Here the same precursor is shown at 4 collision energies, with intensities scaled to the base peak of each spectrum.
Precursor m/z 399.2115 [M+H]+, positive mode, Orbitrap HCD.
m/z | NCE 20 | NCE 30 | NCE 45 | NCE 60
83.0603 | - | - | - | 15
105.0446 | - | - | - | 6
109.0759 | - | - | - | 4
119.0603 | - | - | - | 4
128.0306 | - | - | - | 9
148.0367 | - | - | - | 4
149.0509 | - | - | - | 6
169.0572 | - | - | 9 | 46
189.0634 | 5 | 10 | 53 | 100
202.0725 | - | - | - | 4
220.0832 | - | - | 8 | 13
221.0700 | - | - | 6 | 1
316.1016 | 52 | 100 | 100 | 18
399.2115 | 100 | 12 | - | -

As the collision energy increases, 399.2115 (C18H26F3N6O+) gives way to 189.0634 (C8H8F3N2+) as the dominant ion.
Major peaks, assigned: 189.0634 C8H8F3N2+, 169.0572 C8H7F2N2+, 83.0603 C4H7N2+. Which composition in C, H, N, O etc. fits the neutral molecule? C18H25F3N6O. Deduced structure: CCCN(CCC)C(=O)c1cc2n(n1)C(C(F)(F)F)CC(c1cnn(C)c1)N2.
